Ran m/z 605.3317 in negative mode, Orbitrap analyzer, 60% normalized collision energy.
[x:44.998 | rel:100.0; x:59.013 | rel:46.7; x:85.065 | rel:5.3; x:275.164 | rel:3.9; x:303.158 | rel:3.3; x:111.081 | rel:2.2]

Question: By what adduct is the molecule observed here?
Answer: [M+HCOO]-
Question: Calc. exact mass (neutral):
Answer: 560.3349
Question: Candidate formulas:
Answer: C30H47F3O6 (+1.8 ppm), C25H49Cl2F3N6 (-2.3 ppm), C32H48O8 (-2.5 ppm), C29H42F6N4 (+3.8 ppm); 112 CHNOPSFCl formulas within 5 ppm
Question: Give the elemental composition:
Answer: C32H48O8
Question: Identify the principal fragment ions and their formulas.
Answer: 303.158 C18H23O4-; 275.164 C17H23O3-; 85.065 C5H9O-; 59.013 C2H3O2-; 44.998 CHO2-
Question: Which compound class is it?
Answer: Steroids and steroid derivatives
Question: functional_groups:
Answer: ester, ketone, alcohol, steroid-type tetracycle
Question: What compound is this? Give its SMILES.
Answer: CC(=O)OC(C)(C)C=CC(=O)C(C)(O)C1C(O)CC2(C)C3CC=C4C(CC(O)C(O)C4(C)C)C3(C)C(=O)CC12C
Question: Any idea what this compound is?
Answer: CUCURBITACIN Q1
Question: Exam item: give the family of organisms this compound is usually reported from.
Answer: Elaeocarpaceae
